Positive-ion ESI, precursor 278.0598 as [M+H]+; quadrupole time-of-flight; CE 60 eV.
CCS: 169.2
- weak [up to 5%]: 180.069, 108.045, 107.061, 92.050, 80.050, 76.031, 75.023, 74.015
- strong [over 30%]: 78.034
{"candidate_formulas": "C12H11N3O3S (+1.5 ppm), C11H13ClFNO4 (+2.9 ppm), C14H12ClNO3 (+7.0 ppm), C10H8FN7S (-7.5 ppm), C11H14Cl2FN3 (-8.5 ppm); 44 CHNOPSFCl formulas within 10 ppm", "formula": "C12H11N3O3S", "fragments": "108.045 C6H6NO+, 78.034 C5H4N+, 75.023 C6H3+", "smiles": "NS(=O)(=O)c1ccc(NC(=O)c2ccccn2)cc1"}
